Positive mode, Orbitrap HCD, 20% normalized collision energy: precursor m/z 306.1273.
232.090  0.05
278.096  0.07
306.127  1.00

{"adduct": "[M+H]+", "formula": "C15H19N3O2S", "precursor_ion": "C15H20N3O2S+", "fragments": "278.096 C13H16N3O2S+; 232.090 C12H14N3S+", "smiles": "C1CC(C(=O)OCC)c2c1sc1ncnc(NCCC)c21"}
